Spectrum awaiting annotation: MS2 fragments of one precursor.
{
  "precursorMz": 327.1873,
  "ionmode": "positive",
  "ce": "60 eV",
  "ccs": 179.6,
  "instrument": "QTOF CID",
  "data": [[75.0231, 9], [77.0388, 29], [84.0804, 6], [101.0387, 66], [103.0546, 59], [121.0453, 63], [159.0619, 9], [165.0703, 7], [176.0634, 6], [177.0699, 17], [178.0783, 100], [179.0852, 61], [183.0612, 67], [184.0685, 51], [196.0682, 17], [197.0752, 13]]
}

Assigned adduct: [M+H]+. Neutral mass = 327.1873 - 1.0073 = 326.1800 Da.
Even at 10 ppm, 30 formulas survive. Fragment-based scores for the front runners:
C20H23FN2O +1.8 ppm, 100%
C23H22N2 +5.3 ppm, 62%
C13H20F2N8 +6.5 ppm, 87%
C15H26N4O2S +7.3 ppm, 68%
Given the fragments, C20H23FN2O is the most plausible formula (+1.8 ppm; RDBE 10).
Peak-by-peak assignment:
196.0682 C14H9F+, loss of C6H15N2O
179.0852 C14H11+, loss of C6H13FN2O
177.0699 C14H9+, loss of C6H15FN2O
121.0453 C8H6F+, loss of C12H18N2O
103.0546 C8H7+, loss of C12H17FN2O
101.0387 C8H5+, loss of C12H19FN2O
77.0388 C6H5+, loss of C14H19FN2O; phenyl
Substructures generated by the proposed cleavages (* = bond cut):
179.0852 *c1ccccc1C(*)Cc1ccccc1
177.0699 *c1ccccc1C(*)Cc1ccccc1
121.0453 *CC(*)c1ccccc1F
103.0546 *C(*)Cc1ccccc1
What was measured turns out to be O=C(CNCC1CC1)NC(Cc1ccccc1)c1ccccc1F, i.e. C20H23FN2O.
